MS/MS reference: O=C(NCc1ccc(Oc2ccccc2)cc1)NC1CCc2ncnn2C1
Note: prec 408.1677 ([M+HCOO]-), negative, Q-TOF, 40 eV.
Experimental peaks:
strong (>30%): 137.0832 [C6H9N4-]
medium (5-30%): 120.0564 [C6H6N3-] 163.0632 [C7H7N4O-] 224.0715 [C14H10NO2-] 362.1612 [C20H20N5O2-]
weak (<5%): 81.0330 [C5H5O-] 82.0408 [C3H4N3-] 96.0565 [C4H6N3-] 169.0664 [C12H9O-] 241.0992 [C14H13N2O2-]
